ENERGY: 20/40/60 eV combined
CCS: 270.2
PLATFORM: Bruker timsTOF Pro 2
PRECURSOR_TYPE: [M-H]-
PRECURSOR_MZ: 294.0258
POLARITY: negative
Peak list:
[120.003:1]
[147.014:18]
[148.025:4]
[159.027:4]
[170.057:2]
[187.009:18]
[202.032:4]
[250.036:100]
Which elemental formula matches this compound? C13H13NO3S2
Determine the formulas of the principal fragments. 250.036 C12H12NOS2-, 202.032 C11H8NOS-, 187.009 C10H5NOS-
Precursor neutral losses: CO2 (carbon dioxide) to 250.036
Molecular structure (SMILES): CSC(C)C(=O)Nc1ccc2sc(C(=O)O)cc2c1
